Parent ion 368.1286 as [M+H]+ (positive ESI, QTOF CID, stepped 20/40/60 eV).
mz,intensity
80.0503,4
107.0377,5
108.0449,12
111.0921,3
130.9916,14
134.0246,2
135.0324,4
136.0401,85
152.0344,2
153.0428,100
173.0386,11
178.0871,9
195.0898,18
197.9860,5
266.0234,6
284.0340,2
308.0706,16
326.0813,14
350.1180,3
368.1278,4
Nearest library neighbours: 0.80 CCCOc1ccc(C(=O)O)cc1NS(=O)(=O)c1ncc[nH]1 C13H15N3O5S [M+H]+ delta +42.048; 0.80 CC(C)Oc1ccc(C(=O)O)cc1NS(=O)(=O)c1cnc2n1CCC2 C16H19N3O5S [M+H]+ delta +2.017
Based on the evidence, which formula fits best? C16H21N3O5S
Can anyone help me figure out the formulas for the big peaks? 326.0813 C13H16N3O5S+, 308.0706 C13H14N3O4S+, 136.0401 C7H6NO2+
Losses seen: C3H6 (propene) to 326.0813
Structure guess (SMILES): CC(C)Oc1ccc(C(=O)O)cc1NS(=O)(=O)c1cnn(C(C)C)c1
